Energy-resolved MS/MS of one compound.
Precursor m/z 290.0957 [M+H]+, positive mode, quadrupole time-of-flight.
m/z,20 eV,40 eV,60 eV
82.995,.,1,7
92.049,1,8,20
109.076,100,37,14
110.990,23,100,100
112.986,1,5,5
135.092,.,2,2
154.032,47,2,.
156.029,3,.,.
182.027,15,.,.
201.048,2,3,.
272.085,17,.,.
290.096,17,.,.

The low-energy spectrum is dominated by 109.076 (C6H9N2+), the high-energy spectrum by 110.990 (C5H3OS+).
Q: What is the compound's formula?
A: C14H15N3O2S
Q: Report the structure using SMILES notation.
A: Cc1ccnc(NC(=O)C(C)NC(=O)c2cccs2)c1
